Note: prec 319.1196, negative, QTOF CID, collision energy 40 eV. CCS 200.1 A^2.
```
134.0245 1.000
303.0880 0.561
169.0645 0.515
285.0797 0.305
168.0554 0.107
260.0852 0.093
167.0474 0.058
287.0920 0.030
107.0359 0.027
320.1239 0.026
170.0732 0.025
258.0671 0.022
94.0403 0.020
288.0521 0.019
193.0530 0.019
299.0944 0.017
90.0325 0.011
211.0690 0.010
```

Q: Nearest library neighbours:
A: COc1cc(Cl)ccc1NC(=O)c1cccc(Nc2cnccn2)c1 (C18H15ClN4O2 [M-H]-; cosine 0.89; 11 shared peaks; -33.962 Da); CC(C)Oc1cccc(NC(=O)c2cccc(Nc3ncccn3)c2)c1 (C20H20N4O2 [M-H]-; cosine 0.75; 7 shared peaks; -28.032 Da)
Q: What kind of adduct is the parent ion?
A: [M-H]-
Q: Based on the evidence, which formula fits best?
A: C18H16N4O2
Q: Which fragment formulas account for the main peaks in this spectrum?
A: 303.0880 C17H11N4O2-, 285.0797 C17H9N4O-, 168.0554 C10H6N3-, 134.0245 C7H4NO2-
Q: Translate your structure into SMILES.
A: COc1ccccc1NC(=O)c1cccc(Nc2cnccn2)c1
Q: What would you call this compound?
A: N-(2-methoxyphenyl)-3-[(pyrazin-2-yl)amino]benzamide
